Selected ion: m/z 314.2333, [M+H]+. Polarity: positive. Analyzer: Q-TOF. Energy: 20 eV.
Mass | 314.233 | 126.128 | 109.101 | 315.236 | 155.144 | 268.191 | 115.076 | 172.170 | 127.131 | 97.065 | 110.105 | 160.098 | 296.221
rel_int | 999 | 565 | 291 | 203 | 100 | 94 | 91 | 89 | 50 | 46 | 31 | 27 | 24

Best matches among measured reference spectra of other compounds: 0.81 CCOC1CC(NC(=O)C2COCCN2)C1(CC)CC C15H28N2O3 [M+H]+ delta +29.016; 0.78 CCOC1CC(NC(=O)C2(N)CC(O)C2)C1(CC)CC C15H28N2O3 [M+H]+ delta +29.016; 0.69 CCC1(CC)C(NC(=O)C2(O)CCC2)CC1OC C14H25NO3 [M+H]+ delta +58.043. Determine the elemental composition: C17H31NO4. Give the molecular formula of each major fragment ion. 268.191 C15H26NO3+; 172.170 C10H22NO+; 155.144 C10H19O+; 126.128 C8H16N+; 115.076 C6H11O2+; 109.101 C8H13+; 97.065 C6H9O+. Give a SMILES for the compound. CCOC1CC(NC(=O)C2(CO)CCOCC2)C1(CC)CC.
